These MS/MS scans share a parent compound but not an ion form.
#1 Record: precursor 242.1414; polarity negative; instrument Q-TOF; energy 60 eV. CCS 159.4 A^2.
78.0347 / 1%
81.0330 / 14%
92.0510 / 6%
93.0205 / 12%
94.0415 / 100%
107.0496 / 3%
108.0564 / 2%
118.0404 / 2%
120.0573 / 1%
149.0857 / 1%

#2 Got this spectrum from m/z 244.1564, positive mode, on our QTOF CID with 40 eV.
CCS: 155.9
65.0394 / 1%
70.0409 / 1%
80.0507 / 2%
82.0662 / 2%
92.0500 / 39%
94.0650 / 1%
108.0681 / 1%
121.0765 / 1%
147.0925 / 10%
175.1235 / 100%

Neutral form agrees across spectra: 243.1487 from 242.1414 as [M-H]-, 243.1491 from 244.1564 as [M+H]+.
{"formula": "C13H17N5", "fragments": "from the [M+H]+ precursor, 175.1235 C11H15N2+; 147.0925 C9H11N2+; 92.0500 C6H6N+", "smiles": "c1cc(CN2CCCCC2c2nc[nH]n2)ccn1"}
